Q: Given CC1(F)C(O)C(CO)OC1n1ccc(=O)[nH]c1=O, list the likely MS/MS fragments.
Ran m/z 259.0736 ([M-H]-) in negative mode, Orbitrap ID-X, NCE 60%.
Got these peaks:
126.036 37
120.045 20
108.045 470
106.029 83
96.045 162
80.050 62
78.035 55
68.014 27
65.998 42
59.013 124
44.998 62
41.998 999
41.003 24
